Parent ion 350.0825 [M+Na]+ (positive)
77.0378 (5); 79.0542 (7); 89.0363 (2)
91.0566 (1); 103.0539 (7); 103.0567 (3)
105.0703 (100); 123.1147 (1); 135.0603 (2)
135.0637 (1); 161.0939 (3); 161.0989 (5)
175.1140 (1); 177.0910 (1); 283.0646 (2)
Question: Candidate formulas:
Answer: C18H17NO3S (+1.1 ppm), C11H23ClN3O2PS (-1.3 ppm), C19H10FN5 (+3.8 ppm), C16H16F3NOS (+8.6 ppm); 62 CHNOPSFCl formulas within 10 ppm
Question: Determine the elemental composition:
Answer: C18H17NO3S
Question: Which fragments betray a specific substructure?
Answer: 77.0378 = phenyl
Question: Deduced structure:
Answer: Cc1cccc(CS(=O)(=O)Cc2cc(-c3ccccc3)on2)c1
Question: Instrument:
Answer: Bruker timsTOF Pro 2
Question: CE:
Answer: 40 eV
Question: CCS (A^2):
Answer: 187.3
